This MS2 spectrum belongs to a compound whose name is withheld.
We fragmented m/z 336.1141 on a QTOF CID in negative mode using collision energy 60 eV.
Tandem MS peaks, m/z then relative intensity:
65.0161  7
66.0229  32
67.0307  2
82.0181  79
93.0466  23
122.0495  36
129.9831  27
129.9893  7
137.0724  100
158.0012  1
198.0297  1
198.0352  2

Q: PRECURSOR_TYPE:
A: [M-H]-
Q: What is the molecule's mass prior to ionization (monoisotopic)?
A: 337.1209
Q: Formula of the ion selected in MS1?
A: C14H18N5O3S-
Q: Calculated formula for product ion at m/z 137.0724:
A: C7H9N2O-
Q: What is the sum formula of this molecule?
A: C14H19N5O3S
Q: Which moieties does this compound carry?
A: aniline nitrogen; sulfonamide; pyridine; pyrrolidine; imidazole
Q: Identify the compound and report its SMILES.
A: CN(C)c1ncccc1OC1CCN(S(=O)(=O)c2c[nH]cn2)C1
